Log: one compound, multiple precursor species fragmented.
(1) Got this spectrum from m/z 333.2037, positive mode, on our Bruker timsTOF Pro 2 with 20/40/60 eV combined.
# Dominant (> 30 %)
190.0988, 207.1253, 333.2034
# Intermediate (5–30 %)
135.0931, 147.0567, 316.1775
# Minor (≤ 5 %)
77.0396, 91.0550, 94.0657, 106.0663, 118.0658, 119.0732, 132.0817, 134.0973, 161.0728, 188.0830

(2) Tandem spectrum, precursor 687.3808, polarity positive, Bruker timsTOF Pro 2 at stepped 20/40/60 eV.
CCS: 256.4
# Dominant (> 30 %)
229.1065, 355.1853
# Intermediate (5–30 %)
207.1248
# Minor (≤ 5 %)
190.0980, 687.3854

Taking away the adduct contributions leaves 332.1964 from 333.2037 as [M+H]+, 332.1958 from 687.3808 as [2M+Na]+.
formula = C16H24N6O2
fragments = from the [M+H]+ precursor, 316.1775 C16H22N5O2+; 207.1253 C10H15N4O+; 190.0988 C10H12N3O+; 147.0567 C8H7N2O+; 135.0931 C8H11N2+
smiles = CC(C)(C)c1nc(CN2CCCC(c3cc(C(N)=O)[nH]n3)C2)no1
name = 3-{1-[(5-tert-butyl-1,2,4-oxadiazol-3-yl)methyl]piperidin-3-yl}-1H-pyrazole-5-carboxamide
